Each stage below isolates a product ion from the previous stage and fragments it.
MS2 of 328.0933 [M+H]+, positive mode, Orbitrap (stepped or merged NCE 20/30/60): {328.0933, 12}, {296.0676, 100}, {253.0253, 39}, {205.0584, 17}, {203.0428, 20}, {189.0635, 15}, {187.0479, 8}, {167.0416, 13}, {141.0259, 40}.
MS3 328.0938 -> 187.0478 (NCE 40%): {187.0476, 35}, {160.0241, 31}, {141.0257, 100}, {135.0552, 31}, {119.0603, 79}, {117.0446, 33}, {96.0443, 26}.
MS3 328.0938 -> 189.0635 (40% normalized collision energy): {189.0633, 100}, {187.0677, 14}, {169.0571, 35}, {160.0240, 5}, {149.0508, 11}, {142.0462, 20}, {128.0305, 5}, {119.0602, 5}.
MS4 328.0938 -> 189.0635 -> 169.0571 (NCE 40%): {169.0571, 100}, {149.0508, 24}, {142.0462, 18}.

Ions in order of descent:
C11H17F3N3O3S+ -(C3H11NO3S)-> C8H6F3N2+
C11H17F3N3O3S+ -(C3H9NO3S)-> C8H8F3N2+ -(FH)-> C8H7F2N2+
{"formula": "C11H16F3N3O3S", "smiles": "CCNS(=O)(=O)c1ccc(C(F)(F)F)nc1NCCOC"}
